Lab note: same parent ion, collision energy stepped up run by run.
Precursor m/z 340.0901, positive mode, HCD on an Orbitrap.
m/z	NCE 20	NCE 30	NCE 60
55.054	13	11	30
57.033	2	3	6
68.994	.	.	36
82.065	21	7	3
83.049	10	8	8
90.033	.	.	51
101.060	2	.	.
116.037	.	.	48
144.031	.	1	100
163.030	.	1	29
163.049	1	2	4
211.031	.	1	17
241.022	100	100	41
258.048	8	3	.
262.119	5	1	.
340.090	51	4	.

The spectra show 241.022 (C10H4F3N2O2+) as the strongest signal at low energy, with 144.031 (C8H4N2O+) taking its place at high energy.
ADDUCT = [M+H]+
FRAGMENTS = 241.022 C10H4F3N2O2+, 144.031 C8H4N2O+, 116.037 C7H4N2+, 90.033 C6H4N+, 83.049 C5H7O+, 82.065 C5H8N+, 68.994 CF3+, 55.054 C4H7+
FORMULA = C15H12F3N3O3
SMILES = O=C(c1cccc(-c2noc(C(F)(F)F)n2)c1)N1C2COCC1C2
